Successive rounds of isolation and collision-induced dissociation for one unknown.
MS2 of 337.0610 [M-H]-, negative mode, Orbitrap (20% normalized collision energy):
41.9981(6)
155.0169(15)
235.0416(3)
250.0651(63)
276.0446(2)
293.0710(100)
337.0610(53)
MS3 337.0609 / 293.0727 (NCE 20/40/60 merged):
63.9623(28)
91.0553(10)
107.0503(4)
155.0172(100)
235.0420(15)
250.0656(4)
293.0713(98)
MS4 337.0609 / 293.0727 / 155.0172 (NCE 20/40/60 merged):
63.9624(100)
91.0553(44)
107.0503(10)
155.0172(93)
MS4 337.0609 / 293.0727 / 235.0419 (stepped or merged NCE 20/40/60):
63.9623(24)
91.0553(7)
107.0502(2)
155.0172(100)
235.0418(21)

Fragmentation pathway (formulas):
C13H13N4O5S-, minus CO2 gives C12H13N4O3S-, minus C5H6N4O gives C7H7O2S-
C13H13N4O5S-, minus CO2 gives C12H13N4O3S-, minus C2H4NO gives C10H9N3O2S-
- Which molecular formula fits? C13H14N4O5S
- Putative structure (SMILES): O=C(O)c1ccc(S(=O)(=O)Nc2cnn(CC(N)=O)c2)cc1C
